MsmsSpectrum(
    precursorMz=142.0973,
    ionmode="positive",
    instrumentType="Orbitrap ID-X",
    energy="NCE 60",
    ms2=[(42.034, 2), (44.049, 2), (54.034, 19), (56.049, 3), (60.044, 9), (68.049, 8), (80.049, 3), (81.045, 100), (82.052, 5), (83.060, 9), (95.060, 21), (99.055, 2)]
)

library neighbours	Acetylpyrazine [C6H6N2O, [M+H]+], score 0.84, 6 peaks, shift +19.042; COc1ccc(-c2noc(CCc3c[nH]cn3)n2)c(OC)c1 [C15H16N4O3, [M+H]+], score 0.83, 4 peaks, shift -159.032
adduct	[M+H]+
neutral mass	141.0902
candidate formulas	C6H11N3O (-1.3 ppm)
formula	C6H11N3O
precursor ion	C6H12N3O+
class	Organic nitrogen compounds > Organonitrogen compounds > Amines
smiles	C(N)(CO)Cc1cnc[nH]1
name	L-histidinol
reported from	Escherichia coli, Phaseolus vulgaris
